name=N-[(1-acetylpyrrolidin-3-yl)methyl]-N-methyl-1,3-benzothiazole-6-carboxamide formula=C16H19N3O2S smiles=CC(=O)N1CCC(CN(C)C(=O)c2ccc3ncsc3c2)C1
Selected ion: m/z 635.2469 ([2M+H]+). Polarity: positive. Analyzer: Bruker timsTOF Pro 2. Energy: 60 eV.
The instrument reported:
M/Z;Relative intensity;ion
276.116;5;C14H18N3OS+
162.001;100;C8H4NOS+
139.122;8;C8H15N2+
Collision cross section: 244.0
